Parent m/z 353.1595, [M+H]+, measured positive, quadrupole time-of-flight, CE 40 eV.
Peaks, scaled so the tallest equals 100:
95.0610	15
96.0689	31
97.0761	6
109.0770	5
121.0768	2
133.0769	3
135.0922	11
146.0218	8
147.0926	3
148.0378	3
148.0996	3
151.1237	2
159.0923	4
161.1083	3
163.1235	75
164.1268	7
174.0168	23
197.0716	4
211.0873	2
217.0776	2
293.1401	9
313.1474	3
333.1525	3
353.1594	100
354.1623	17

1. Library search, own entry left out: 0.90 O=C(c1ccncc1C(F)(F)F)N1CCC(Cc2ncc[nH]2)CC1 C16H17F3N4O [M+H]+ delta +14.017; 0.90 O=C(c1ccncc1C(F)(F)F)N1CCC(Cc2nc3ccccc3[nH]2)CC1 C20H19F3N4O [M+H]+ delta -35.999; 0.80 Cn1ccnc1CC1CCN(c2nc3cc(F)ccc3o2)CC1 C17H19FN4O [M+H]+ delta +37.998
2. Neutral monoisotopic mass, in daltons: 352.1511
3. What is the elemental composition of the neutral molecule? C17H19F3N4O
4. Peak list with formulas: 174.0168 C7H3F3NO+, 163.1235 C10H15N2+, 96.0689 C5H8N2+
5. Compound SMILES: Cn1ccnc1CC1CCN(C(=O)c2ccncc2C(F)(F)F)CC1
